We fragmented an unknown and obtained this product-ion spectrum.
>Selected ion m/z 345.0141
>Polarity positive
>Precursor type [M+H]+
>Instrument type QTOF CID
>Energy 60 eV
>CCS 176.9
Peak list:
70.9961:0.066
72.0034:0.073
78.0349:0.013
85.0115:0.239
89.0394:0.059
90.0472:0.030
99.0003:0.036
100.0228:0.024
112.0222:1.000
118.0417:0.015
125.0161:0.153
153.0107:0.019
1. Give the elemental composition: C13H13ClN2O3S2
2. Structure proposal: Cc1cnc(CNS(=O)(=O)c2cc(Cl)cc3c2OCC3)s1
3. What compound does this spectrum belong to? 5-chloro-N-[(5-methyl-1,3-thiazol-2-yl)methyl]-2,3-dihydro-1-benzofuran-7-sulfonamide
